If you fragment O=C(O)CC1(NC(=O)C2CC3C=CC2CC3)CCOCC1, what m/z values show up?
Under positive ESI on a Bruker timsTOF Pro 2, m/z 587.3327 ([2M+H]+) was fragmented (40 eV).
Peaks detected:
294.1681;1000 "C16H24NO4+"
160.0974;203 "C7H14NO3+"
147.0678;69 "C9H9NO+"
107.0840;68 "C8H11+"
152.1097;60
276.1614;58 "C16H22NO3+"
